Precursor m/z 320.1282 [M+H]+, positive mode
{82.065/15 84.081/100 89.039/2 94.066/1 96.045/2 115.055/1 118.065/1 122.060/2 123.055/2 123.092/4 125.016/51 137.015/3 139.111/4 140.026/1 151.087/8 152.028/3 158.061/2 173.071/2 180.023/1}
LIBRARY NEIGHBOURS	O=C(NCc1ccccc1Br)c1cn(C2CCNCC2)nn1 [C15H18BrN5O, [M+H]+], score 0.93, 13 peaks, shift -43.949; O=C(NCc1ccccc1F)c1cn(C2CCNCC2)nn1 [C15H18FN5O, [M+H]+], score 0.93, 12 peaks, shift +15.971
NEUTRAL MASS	319.1200
CANDIDATE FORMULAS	C15H18ClN5O (+2.9 ppm), C18H16F3NO (+7.9 ppm), C9H23Cl2N5O3 (+9.8 ppm); 48 CHNOPSFCl formulas within 10 ppm
FORMULA	C15H18ClN5O
FRAGMENTS	125.016 C7H6Cl+; 84.081 C5H10N+; 82.065 C5H8N+
SMILES	c1(CNC(=O)c2cn(C3CCNCC3)nn2)ccccc1Cl
INSTRUMENT	Bruker timsTOF Pro 2
COLLISION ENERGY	40 eV
